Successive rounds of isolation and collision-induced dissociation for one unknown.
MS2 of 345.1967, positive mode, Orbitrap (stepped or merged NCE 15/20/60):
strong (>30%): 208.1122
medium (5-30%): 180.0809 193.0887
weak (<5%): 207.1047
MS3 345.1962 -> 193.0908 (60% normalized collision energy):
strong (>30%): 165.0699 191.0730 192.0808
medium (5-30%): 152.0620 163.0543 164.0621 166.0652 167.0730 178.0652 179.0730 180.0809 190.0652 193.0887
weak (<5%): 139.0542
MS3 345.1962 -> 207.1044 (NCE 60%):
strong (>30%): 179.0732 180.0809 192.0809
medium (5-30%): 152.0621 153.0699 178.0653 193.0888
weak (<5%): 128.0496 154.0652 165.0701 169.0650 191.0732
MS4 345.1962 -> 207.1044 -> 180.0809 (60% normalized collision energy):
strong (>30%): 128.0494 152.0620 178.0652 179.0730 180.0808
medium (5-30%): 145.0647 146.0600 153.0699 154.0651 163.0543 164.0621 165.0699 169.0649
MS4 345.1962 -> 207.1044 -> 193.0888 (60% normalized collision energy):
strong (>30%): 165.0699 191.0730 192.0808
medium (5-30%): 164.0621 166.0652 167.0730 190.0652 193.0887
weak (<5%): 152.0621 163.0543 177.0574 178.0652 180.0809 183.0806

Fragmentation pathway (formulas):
C23H25N2O+ -(C8H12NO)-> C15H13N+ -(C2H3)-> C13H10N+
C23H25N2O+ -(C8H12NO)-> C15H13N+ -(CH2)-> C14H11N+
Which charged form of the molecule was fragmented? [M+H]+
Determine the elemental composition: C23H24N2O
What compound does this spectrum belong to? HLCL-61
Best-matching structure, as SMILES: CCn1c2ccccc2c2cc(CNCc3ccccc3OC)ccc21
